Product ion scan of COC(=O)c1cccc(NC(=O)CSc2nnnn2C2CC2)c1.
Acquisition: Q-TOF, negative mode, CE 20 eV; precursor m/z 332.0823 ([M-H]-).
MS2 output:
HIGH, over 30%: 141.023
MID, 5 to 30%: 81.045, 258.099, 332.081
LOW, up to 5%: 222.023, 189.042, 207.012, 289.065
CCS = 188.4
